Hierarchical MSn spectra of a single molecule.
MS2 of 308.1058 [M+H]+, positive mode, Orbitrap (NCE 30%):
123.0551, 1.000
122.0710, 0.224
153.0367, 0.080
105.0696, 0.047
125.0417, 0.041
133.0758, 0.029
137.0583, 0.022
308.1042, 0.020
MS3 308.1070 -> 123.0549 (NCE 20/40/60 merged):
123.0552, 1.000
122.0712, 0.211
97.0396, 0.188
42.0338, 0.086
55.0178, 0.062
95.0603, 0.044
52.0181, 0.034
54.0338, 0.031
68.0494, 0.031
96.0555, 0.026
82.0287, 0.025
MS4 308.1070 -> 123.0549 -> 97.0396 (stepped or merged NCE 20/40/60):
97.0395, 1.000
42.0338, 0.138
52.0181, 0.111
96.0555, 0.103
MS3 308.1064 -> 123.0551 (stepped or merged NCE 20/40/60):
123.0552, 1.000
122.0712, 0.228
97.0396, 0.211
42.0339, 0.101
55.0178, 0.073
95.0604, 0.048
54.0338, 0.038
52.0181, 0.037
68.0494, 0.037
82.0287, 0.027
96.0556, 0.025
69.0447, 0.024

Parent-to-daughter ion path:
C14H18N3O3S+ -(C8H11NO2S)-> C6H7N2O+ -(C2H2)-> C4H5N2O+
FORMULA: C14H17N3O3S
SMILES: Cc1ccc(C)c(S(=O)(=O)NCCn2ncccc2=O)c1
